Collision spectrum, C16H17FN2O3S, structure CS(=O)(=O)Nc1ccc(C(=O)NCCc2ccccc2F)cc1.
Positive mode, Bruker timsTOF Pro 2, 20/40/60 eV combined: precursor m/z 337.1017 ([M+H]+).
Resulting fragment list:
Low [<5%] at m/z 106.065 / 92.049 / 93.057 / 200.018.
Mid [5-30%] at m/z 119.037 / 77.039 / 258.117 / 91.042.
High [>30%] at m/z 337.102 / 103.054 / 198.023 / 123.061.
